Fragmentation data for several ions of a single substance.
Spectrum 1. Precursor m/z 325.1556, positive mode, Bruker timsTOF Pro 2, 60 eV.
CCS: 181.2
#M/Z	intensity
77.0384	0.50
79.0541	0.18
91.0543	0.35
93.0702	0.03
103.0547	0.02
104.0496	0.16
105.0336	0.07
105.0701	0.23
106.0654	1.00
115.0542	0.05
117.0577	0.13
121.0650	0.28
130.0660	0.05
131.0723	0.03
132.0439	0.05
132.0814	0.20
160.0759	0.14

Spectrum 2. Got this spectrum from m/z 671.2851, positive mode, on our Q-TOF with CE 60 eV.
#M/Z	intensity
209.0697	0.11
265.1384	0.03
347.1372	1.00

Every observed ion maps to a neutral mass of 324.1483 from 325.1556 as [M+H]+; 324.1479 from 671.2851 as [2M+Na]+.
Formula: C19H20N2O3
Fragments: from the [2M+Na]+ precursor, 347.1372 C19H20N2NaO3+, 209.0697 C11H10N2NaO+
Smiles: c1(N2CCC(NC(=O)C(OC)c3ccccc3)C2=O)ccccc1
